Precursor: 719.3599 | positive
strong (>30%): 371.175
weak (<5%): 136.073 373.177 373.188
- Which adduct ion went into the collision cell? [2M+Na]+
- Computed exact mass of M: 348.1849
- Molecular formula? C19H25FN2O3
- What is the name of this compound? 1-{4-[(4-fluorophenyl)methyl]oxan-4-yl}-3-[(1S,2R,4R)-7-oxabicyclo[2.2.1]heptan-2-yl]urea
- Which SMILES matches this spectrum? O=C(NC1CC2CCC1O2)NC1(Cc2ccc(F)cc2)CCOCC1
- MS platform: Bruker timsTOF Pro 2
- Energy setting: 60 eV
- CCS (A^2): 259.4
